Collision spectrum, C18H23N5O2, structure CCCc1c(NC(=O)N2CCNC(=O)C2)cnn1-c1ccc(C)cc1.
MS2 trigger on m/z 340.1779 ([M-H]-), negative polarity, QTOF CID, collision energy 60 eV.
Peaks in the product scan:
MAJOR [> 30 %]	210.0677 99.0564 97.0407 70.0304
MODERATE [5–30 %]	211.0767 170.0975 155.0626 116.0511
Ion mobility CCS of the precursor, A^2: 191.0
